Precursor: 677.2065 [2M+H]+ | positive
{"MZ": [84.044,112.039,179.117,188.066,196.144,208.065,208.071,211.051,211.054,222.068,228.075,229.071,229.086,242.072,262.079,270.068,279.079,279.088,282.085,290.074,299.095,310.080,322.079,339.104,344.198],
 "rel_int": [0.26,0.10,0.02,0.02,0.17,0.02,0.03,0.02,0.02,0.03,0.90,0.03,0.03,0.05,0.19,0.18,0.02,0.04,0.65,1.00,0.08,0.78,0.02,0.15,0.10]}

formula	C15H13F3N4O2
smiles	O=C1CC(C(=O)Nc2cnn(-c3ccccc3)c2C(F)(F)F)CN1
instrument	Bruker timsTOF Pro 2
collision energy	60 eV
ccs	243.9
